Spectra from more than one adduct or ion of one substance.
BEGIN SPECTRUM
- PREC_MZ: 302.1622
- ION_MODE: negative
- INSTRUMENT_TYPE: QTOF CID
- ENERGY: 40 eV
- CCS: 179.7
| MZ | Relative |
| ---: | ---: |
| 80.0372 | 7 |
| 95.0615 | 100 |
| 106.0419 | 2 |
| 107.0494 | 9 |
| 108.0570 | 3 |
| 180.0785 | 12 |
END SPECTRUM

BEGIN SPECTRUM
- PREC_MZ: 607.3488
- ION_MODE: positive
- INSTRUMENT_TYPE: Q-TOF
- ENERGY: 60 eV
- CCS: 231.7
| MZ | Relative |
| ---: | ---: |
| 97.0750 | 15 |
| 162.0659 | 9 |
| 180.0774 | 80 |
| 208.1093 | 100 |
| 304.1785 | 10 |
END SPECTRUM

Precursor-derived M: 303.1695 from 302.1622 as [M-H]-, 303.1708 from 607.3488 as [2M+H]+.
Best-fit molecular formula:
C15H21N5O2
Peak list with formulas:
from the [M-H]- precursor, 180.0785 C8H10N3O2-, 108.0570 C5H6N3-, 95.0615 C5H7N2-, 80.0372 C4H4N2-
Which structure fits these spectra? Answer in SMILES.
CCOC(=O)c1cnc(NCCn2ccnc2CC)nc1C
